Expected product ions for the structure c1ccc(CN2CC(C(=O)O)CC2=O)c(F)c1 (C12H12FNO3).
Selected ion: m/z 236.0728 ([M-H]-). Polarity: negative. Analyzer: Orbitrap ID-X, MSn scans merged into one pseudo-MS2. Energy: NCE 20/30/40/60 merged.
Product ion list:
strong (>30%): 192.0823 [C11H11FNO-] 236.0719 [C12H11FNO3-]
medium (5-30%): 50.0034 [C3N-] 100.0192 [C7H2N-] 120.0251 [C7H3FN-] 150.0355 206.0615 [C11H9FNO2-]
weak (<5%): 122.0407 [C7H5FN-]
